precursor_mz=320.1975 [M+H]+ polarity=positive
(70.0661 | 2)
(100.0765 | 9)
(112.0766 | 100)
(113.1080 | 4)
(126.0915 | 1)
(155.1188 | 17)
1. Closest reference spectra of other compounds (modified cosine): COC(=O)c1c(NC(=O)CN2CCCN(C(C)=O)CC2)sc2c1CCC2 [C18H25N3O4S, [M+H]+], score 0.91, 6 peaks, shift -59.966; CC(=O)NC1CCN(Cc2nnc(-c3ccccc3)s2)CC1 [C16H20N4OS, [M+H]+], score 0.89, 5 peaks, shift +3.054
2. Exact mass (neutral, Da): 319.1896
3. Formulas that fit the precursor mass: C17H25N3O3 (+2.0 ppm), C15H30NO4P (-3.2 ppm), C16H30ClNO3 (-3.8 ppm), C11H26N7O2P (+5.2 ppm), C17H25F4N (-6.5 ppm); 16 CHNOPSFCl formulas within 10 ppm
4. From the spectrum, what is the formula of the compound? C17H25N3O3
5. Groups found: amide; methoxy; tertiary amine; benzene ring
6. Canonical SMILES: COc1cccc(NC(=O)CCN2CCCN(C(C)=O)CC2)c1
7. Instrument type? Bruker timsTOF Pro 2
8. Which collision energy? 40 eV
9. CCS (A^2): 179.2
